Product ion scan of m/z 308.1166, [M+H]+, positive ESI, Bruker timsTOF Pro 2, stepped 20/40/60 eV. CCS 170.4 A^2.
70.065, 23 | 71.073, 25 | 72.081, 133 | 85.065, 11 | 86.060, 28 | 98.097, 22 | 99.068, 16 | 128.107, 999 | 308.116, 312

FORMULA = C15H18ClN3O2
PRECURSOR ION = C15H19ClN3O2+
SMILES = CC1COCCN(Cc2nc3ccc(Cl)cc3c(=O)[nH]2)C1
